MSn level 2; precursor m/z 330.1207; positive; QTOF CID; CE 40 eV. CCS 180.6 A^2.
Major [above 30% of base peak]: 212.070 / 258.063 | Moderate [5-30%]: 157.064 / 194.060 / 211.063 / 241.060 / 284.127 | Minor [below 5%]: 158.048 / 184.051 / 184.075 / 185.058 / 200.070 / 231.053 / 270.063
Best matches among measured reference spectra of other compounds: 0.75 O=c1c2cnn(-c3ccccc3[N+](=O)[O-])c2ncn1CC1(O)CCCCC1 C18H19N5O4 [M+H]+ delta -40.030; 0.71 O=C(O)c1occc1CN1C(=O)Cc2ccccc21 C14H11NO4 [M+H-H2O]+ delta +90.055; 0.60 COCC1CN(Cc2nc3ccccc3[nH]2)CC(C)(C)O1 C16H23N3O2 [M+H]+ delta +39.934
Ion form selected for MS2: [M+H]+
Theoretical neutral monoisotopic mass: 329.1124
From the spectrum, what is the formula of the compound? C15H15N5O4
Which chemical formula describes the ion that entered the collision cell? C15H16N5O4+
Major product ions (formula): 284.127 C15H16N4O2+, 270.063 C12H8N5O3+, 258.063 C11H8N5O3+, 211.063 C11H7N4O+
Neutral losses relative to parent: NO2 (a nitro radical) to 284.127
Please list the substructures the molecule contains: alcohol; nitro; benzene ring; pyrazole; pyrimidine
Annotated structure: CCC(O)Cn1cnc2c(cnn2-c2ccc([N+](=O)[O-])cc2)c1=O
Proper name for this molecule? 5-(2-hydroxybutyl)-1-(4-nitrophenyl)-1H,4H,5H-pyrazolo[3,4-d]pyrimidin-4-one
